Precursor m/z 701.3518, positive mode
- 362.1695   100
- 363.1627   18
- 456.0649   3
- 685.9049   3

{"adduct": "[2M+Na]+", "neutral_mass": "339.1808", "formula": "C17H21N7O", "precursor_ion": "C34H42N14NaO2+", "fragments": "362.1695 C17H21N7NaO+", "instrument": "Bruker timsTOF Pro 2", "collision_energy": "stepped 20/40/60 eV", "ccs": "272.8"}
